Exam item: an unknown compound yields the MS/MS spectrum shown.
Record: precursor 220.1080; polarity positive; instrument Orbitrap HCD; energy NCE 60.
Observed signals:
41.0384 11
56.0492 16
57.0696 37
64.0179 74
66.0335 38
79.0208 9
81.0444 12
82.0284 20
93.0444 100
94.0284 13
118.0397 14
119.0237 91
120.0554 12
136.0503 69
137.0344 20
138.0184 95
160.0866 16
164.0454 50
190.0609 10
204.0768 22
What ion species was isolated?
[M+H]+
Molecular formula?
C11H13N3O2
List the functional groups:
carboxylic acid; pyridine
Enter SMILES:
CC(C)(C)c1nnc2ccc(C(=O)O)cn12
